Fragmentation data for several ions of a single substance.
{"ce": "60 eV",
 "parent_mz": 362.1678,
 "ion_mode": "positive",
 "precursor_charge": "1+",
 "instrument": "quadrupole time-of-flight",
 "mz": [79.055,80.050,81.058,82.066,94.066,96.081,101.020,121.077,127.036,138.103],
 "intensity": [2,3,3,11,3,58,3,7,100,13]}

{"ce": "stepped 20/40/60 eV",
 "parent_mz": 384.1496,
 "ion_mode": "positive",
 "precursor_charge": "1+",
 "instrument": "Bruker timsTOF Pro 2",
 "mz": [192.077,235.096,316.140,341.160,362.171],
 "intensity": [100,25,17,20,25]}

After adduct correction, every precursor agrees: 361.1605 from 362.1678 as [M+H]+, 361.1604 from 384.1496 as [M+Na]+.
Question: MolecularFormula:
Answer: C19H21F2N3O2
Question: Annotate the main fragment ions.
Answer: from the [M+Na]+ precursor, 316.140 C18H19N3NaO+; 192.077 C9H10N3O2+
Question: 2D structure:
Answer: Cc1nnc(C23CCC2CCN3C(=O)CCCc2c(F)cccc2F)o1
